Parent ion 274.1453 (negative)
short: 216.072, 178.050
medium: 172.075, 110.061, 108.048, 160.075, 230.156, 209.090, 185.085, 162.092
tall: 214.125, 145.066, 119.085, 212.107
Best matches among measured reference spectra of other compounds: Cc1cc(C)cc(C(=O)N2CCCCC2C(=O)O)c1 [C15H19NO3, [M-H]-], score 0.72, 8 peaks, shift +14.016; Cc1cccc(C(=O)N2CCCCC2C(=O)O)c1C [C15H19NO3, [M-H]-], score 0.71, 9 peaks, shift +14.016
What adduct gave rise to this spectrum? [M-H]-
Formula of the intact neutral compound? C16H21NO3
Proposed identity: 1-(2,4,6-trimethylbenzoyl)piperidine-2-carboxylic acid
Give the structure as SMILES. N1(C(=O)c2c(C)cc(C)cc2C)CCCCC1C(=O)O
MS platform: Bruker timsTOF Pro 2
Collision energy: 40 eV
CCS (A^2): 169.0
